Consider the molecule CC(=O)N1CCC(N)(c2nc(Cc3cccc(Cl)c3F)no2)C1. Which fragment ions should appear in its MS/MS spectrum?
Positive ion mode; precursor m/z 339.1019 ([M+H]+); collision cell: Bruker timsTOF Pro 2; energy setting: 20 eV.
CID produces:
m/z 127.087|100  339.102|49  85.076|24  297.091|11  310.076|10  155.082|4  213.023|4  280.064|3  143.007|2  254.048|2
Collision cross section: 165.5
